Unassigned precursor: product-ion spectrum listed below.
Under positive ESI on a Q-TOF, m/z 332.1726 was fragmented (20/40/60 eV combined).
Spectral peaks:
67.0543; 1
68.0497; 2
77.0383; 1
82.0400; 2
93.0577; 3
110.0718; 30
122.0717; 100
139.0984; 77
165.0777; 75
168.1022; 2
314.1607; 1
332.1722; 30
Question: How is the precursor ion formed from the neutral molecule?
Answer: [M+H]+
Question: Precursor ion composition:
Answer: C16H22N5O3+
Question: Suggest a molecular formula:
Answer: C16H21N5O3
Question: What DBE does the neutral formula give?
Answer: 9
Question: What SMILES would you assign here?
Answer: O=C(NCc1nnc2n1CCC2)NCC(O)COc1ccccc1
